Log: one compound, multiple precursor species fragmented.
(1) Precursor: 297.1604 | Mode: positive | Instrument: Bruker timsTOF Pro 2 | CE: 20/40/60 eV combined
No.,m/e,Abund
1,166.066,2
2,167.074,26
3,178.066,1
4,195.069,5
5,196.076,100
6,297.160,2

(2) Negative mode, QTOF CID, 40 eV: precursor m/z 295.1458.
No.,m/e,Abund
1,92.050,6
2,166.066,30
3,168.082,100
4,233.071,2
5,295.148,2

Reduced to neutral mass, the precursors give 296.1531 from 297.1604 as [M+H]+; 296.1531 from 295.1458 as [M-H]-.
What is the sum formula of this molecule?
C18H20N2O2
Which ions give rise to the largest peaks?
from the [M-H]- precursor, 168.082 C12H10N-, 166.066 C12H8N-, 92.050 C6H6N-
Which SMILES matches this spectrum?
O=C(NCC1CCCO1)c1ccccc1Nc1ccccc1
